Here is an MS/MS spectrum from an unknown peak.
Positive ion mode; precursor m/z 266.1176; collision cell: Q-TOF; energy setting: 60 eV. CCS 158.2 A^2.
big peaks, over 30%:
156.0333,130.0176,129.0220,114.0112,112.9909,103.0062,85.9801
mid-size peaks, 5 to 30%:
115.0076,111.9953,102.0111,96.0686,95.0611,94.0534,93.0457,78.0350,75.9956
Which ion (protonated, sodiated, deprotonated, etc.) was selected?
[M+H]+
How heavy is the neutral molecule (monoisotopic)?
265.1094
Deduce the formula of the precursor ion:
C12H17ClN5+
Exercise: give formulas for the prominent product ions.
156.0333 C6H7ClN3+; 130.0176 C4H5ClN3+; 115.0076 C4H4ClN2+; 112.9909 C4H2ClN2+; 96.0686 C5H8N2+; 95.0611 C5H7N2+; 94.0534 C5H6N2+; 78.0350 C5H4N+
Single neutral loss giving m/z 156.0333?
C6H10N2
Formula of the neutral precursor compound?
C12H16ClN5
Any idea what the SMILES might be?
Clc1cnc(NCCn2ccnc2C(C)C)nc1
Name:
5-chloro-N-{2-[2-(propan-2-yl)-1H-imidazol-1-yl]ethyl}pyrimidin-2-amine
